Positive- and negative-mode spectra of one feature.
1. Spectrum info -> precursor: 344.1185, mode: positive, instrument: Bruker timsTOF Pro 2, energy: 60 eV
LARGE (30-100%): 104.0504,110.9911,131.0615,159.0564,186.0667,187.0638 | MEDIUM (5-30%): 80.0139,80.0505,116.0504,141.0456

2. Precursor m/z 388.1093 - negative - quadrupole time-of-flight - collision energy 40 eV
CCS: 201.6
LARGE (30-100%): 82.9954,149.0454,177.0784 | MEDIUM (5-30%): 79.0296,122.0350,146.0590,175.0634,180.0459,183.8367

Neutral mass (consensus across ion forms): 343.1112 from 344.1185 as [M+H]+, 343.1111 from 388.1093 as [M+HCOO]-
{"formula": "C16H17N5O2S", "fragments": "from the [M+H]+ precursor, 186.0667 C10H8N3O+; 110.9911 C5H3OS+; 80.0505 C5H6N+", "smiles": "Cc1noc2ncnc(N3CCC(NC(=O)c4ccsc4)CC3)c12"}
